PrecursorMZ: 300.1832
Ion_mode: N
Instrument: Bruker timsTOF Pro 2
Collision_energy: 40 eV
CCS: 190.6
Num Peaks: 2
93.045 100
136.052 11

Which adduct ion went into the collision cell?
[M-H]-
Formula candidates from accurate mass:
C16H23N5O (+0.7 ppm), C13H24FN5O2 (-3.1 ppm), C14H28N3O2P (-4.8 ppm), C15H28ClN3O (-5.4 ppm); 10 CHNOPSFCl formulas within 10 ppm
What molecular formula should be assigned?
C16H23N5O
Structure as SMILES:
CCc1c(NC(=O)c2ccnnc2C)cnn1CCC(C)C
Identity:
N-[5-ethyl-1-(3-methylbutyl)-1H-pyrazol-4-yl]-3-methylpyridazine-4-carboxamide
